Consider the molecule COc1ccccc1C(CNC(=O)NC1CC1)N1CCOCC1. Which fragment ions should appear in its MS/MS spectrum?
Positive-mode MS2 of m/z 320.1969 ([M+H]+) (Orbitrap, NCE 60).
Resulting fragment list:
**abundant (>30%)** 58.065 [C3H8N+], 118.065 [C8H8N+], 121.065 [C8H9O+], 150.091 [C9H12NO+]
**less abundant (5-30%)** 91.054 [C7H7+], 119.073 [C8H9N+], 123.080 [C8H11O+], 135.068 [C8H9NO+]
